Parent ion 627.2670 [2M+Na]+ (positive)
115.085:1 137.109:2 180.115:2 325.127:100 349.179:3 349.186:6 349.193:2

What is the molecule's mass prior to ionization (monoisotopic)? 302.1379. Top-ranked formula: C15H18N4O3. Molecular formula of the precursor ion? C30H36N8NaO6+. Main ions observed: 325.127 C15H18N4NaO3+. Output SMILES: Cc1cccc(-n2nnc(C(=O)NCC(C)C(=O)O)c2C)c1. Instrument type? Bruker timsTOF Pro 2. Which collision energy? stepped 20/40/60 eV. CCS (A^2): 241.2.
